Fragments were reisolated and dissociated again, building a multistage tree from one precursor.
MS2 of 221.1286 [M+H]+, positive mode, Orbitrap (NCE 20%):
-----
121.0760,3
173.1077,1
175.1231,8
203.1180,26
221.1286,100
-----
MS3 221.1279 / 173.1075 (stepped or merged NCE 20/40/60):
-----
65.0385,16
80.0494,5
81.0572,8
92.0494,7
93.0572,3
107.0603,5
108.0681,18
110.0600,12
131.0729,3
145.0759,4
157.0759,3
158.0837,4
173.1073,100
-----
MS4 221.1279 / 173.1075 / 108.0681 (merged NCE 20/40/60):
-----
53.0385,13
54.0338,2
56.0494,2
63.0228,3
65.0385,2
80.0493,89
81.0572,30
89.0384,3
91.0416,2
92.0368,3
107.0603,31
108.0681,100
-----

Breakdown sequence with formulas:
C12H17N2O2+, minus CH4O2 gives C11H13N2+, minus C5H5 gives C6H8N2+
1. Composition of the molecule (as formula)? C12H16N2O2
2. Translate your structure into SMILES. Cc1ccc(N2CCC(C(=O)O)CC2)nc1
